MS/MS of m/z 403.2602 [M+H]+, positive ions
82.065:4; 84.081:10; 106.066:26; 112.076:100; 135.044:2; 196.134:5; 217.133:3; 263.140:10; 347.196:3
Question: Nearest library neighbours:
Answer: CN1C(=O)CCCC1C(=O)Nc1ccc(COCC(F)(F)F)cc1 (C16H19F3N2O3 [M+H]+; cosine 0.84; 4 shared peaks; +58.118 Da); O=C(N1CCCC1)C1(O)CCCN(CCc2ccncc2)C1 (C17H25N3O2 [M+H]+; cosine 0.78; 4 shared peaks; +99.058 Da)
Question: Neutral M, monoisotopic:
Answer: 402.2519
Question: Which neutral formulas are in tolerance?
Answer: C23H34N2O4 (+2.6 ppm), C21H36F2N2OS (+3.2 ppm), C13H32F2N8O4 (+3.6 ppm), C23H34F4O (-4.1 ppm); 47 CHNOPSFCl formulas within 10 ppm
Question: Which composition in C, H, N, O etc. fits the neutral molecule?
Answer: C23H34N2O4
Question: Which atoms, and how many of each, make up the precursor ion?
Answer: C23H35N2O4+
Question: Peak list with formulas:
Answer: 112.076 C6H10NO+; 106.066 C7H8N+; 84.081 C5H10N+
Question: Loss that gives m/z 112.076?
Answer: C17H25NO3
Question: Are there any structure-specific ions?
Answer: 84.081 = tetrahydropyridinium (piperidine type)
Question: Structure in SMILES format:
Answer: CC(C)(C)OC(=O)C(NC(=O)C1CCN(C(=O)C(C)(C)C)CC1)c1ccccc1
Question: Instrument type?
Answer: Bruker timsTOF Pro 2
Question: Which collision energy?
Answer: 40 eV
Question: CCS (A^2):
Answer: 200.8
